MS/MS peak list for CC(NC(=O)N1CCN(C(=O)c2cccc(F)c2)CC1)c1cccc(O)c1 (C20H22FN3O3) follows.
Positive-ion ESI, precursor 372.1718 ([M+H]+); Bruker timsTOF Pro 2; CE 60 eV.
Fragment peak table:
strong (>30%): 123.025 [C7H4FO+] 95.030 [C6H4F+]
medium (5-30%): 121.065 77.040 103.055 [C8H7+] 91.055 [C7H7+] 93.070 [C7H9+]
weak (<5%): 75.024 74.016
Collision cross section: 178.2
